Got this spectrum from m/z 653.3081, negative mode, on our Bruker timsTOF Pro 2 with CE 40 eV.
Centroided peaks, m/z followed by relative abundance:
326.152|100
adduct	[2M-H]-
formula	C18H21N3O3
fragments	326.152 C18H20N3O3-
rdbe	10
groups	carboxylic acid; amide; benzene ring
name	4-(2,3-dimethylquinoxaline-6-amido)cyclohexane-1-carboxylic acid
smiles	Cc1nc2ccc(C(=O)NC3CCC(C(=O)O)CC3)cc2nc1C
